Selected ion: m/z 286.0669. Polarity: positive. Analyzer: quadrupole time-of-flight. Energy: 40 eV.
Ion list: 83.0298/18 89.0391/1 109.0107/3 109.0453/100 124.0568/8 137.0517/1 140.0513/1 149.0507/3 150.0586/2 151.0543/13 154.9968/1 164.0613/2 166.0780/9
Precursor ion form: [M+H]+
Formula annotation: C11H12FN3O3S
2D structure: CCc1nc(NS(=O)(=O)c2cccc(F)c2C)no1
